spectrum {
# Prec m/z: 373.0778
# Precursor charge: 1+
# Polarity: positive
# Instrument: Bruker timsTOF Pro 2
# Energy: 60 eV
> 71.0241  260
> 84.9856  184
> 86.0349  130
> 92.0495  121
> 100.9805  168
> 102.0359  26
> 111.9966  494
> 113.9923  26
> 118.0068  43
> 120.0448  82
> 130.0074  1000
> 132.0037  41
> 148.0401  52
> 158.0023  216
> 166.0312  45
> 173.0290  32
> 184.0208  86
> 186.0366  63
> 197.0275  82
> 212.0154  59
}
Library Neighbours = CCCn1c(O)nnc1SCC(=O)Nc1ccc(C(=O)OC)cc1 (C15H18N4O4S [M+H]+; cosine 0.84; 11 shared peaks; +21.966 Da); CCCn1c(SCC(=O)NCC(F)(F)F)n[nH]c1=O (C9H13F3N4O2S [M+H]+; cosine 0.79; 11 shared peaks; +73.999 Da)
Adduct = [M+H]+
Neutral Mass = 372.0704
Candidate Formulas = C14H14F2N4O4S (+0.4 ppm), C11H19Cl2FN6OS (+0.8 ppm), C12H17ClF3N4O2P (-6.6 ppm); 165 CHNOPSFCl formulas within 10 ppm
Formula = C14H14F2N4O4S
Fragments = 184.0208 C8H4F2NO2+; 158.0023 C4H4N3O2S+; 130.0074 C3H4N3OS+; 120.0448 C7H6NO+; 111.9966 C3H2N3S+; 100.9805 C2HN2OS+; 92.0495 C6H6N+; 86.0349 C2H4N3O+
Smiles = CCCn1c(O)nnc1SCC(=O)Nc1ccc2c(c1)OC(F)(F)O2
